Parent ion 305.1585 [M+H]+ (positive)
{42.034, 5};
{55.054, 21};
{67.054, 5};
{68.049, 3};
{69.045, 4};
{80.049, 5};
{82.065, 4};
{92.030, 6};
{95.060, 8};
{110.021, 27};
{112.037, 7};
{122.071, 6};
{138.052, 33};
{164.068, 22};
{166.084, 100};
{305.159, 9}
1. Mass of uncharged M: 304.1511
2. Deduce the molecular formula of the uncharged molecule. C13H19F3N4O
3. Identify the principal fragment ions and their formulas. 166.084 C7H11F3N+, 164.068 C7H9F3N+, 138.052 C5H7F3N+, 122.071 C6H8N3+, 112.037 C3H5F3N+, 110.021 C3H3F3N+, 95.060 C5H7N2+, 55.054 C4H7+
4. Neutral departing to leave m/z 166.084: C6H9N3O
5. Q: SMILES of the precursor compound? c1cnn(C(C)C(=O)NC2CCN(CC(F)(F)F)CC2)c1
6. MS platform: Orbitrap ID-X, MSn scans merged into one pseudo-MS2
7. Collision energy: NCE 20/30/40/60 merged
